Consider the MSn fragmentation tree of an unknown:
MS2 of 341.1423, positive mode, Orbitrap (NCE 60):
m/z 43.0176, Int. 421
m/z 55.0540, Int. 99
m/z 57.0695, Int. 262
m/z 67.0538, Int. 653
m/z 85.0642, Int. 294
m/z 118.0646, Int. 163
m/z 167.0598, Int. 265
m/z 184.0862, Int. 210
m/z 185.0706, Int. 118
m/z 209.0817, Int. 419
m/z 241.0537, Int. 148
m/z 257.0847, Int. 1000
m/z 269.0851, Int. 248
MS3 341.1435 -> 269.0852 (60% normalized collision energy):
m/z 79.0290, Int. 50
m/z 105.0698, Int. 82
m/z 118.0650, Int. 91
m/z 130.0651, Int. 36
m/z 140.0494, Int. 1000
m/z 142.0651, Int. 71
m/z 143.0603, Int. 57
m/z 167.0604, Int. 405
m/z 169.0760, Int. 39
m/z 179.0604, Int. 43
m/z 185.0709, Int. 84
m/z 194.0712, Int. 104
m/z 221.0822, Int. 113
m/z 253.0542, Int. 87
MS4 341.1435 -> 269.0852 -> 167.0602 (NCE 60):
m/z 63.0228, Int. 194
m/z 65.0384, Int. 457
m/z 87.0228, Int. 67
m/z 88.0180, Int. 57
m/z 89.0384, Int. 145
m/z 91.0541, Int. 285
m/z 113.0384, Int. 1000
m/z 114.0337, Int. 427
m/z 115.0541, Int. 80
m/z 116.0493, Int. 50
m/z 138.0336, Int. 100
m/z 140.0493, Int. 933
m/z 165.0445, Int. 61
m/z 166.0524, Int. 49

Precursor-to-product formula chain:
C18H21N4OS+ -(C4H8O)-> C14H13N4S+
{"adduct": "[M+H]+", "formula": "C18H20N4OS", "smiles": "CSc1nc(NCC2CCCO2)c(C#N)c(-c2ccc(C)cc2)n1"}
